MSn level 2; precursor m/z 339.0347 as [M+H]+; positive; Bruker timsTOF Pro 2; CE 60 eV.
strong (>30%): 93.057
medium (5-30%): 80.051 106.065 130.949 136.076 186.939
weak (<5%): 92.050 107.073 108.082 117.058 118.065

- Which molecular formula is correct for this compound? C14H15BrN2O3
- What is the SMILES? Cc1cc(Br)oc1C(=O)NC(CO)Cc1ccncc1
